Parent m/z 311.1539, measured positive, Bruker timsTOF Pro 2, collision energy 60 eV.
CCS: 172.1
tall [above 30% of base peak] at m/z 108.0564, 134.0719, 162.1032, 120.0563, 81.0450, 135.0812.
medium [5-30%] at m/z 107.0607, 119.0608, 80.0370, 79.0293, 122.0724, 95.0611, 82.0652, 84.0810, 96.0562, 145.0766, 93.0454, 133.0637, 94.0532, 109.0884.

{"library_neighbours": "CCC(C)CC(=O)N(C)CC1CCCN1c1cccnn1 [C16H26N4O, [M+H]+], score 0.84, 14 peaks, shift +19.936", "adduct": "[M+H]+", "candidate_formulas": "C14H19F5N2 (-0.7 ppm), C14H22N4O2S (+0.9 ppm), C12H21F3N4S (+8.8 ppm), C10H18N10S (+9.6 ppm); 29 CHNOPSFCl formulas within 10 ppm", "formula": "C14H22N4O2S", "fragments": "162.1032 C9H12N3+; 134.0719 C7H8N3+; 120.0563 C6H6N3+; 108.0564 C5H6N3+; 81.0450 C4H5N2+", "groups": "sulfonamide; piperidine", "name": "N-cyclopentyl-1-(pyrazin-2-yl)piperidine-3-sulfonamide", "smiles": "O=S(=O)(NC1CCCC1)C1CCCN(c2cnccn2)C1"}
